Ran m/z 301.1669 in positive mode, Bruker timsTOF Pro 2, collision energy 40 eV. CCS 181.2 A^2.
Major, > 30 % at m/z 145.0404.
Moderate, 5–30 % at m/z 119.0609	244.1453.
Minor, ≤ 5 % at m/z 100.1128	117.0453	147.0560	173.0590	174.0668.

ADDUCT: [M+H]+
CANDIDATE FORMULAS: C16H20N4O2 (+3.3 ppm), C15H24O6 (+7.8 ppm), C13H21F5N2 (-9.5 ppm); 24 CHNOPSFCl formulas within 10 ppm
FORMULA: C16H20N4O2
SMILES: CCC1(CC)CNC(=O)C1NC(=O)c1c[nH]c2ncccc12
NAME: N-(4,4-diethyl-2-oxopyrrolidin-3-yl)-1H-pyrrolo[2,3-b]pyridine-3-carboxamide
